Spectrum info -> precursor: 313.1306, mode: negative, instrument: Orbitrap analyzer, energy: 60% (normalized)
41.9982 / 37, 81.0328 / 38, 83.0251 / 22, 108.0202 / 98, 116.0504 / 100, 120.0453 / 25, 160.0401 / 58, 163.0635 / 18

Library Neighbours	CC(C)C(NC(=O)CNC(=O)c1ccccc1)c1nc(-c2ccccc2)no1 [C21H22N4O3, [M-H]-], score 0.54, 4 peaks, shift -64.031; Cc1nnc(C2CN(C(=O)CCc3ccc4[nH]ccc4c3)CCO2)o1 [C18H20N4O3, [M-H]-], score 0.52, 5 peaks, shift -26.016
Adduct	[M-H]-
Formula	C16H18N4O3
Fragments	160.0401 C9H6NO2-; 120.0453 C7H6NO-; 116.0504 C8H6N-; 108.0202 C4H2N3O-; 83.0251 C3H3N2O-; 81.0328 C3H3N3-; 41.9982 CNO-
Groups	amide, benzene ring, pyrazole
Smiles	O=C(CNC(=O)c1ccccc1)Nc1cnn(C2CCOC2)c1
